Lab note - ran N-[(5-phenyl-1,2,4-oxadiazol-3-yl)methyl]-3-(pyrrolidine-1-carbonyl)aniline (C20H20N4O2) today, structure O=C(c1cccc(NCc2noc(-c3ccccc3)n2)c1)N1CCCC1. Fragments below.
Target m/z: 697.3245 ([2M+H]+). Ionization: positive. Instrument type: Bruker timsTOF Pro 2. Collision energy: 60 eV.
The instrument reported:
203.119 100 C12H15N2O+
278.093 24 C16H12N3O2+
250.098 9 C15H12N3O+
349.167 5 C20H21N4O2+
134.061 3 C8H8NO+
98.061 3 C5H8NO+
